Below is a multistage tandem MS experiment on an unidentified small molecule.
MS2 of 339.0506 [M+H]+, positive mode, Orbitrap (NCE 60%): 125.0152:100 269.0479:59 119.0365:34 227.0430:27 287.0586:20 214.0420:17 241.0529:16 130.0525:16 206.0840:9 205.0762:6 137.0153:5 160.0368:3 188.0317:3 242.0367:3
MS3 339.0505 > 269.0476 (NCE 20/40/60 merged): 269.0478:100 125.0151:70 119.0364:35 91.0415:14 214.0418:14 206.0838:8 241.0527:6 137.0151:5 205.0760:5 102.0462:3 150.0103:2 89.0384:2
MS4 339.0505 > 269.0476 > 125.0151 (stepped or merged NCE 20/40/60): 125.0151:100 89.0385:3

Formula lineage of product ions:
C16H11ClF3N2O+ -(CHF3)-> C15H10ClN2O+ -(C8H4N2O)-> C7H6Cl+
- what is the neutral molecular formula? C16H10ClF3N2O
- What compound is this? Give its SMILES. O=C(c1nc(Cc2ccc(Cl)cc2)n2ccccc12)C(F)(F)F
